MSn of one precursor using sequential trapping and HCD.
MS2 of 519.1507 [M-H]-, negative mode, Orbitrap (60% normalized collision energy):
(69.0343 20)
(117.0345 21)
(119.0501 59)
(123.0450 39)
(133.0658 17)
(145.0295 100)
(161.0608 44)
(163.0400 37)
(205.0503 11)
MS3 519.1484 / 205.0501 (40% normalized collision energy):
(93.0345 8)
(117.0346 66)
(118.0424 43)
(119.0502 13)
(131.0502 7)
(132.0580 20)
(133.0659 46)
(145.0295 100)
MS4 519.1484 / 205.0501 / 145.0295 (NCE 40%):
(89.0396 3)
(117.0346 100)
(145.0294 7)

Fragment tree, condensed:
C25H27O12-, minus C14H18O8 gives C11H9O4-, minus C2H4O2 gives C9H5O2-
- What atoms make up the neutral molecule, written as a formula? C25H28O12
- Assign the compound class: Cinnamic acids and derivatives / Hydroxycinnamic acids and derivatives
- Molecular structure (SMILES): C=C1C(O)CC2C(C(=O)O)=COC(OC3OC(COC(=O)C=Cc4ccc(O)cc4)C(O)C(O)C3O)C12
